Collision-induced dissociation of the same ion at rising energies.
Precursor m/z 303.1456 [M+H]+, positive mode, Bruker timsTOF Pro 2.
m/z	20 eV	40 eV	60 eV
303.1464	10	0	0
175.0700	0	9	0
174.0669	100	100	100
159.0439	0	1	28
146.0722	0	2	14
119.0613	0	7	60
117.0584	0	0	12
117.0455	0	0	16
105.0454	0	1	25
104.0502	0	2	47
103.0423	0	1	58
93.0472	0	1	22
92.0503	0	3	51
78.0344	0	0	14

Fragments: 174.0669 C9H8N3O+, 146.0722 C8H8N3+, 117.0455 C7H5N2+, 104.0502 C7H6N+, 103.0423 C7H5N+, 93.0472 C5H5N2+, 92.0503 C6H6N+, 78.0344 C5H4N+
Formula: C15H18N4O3
Smiles: c1(C(=O)N2CCC(C(=O)O)CC2)cnn(C)c1-n1cccc1
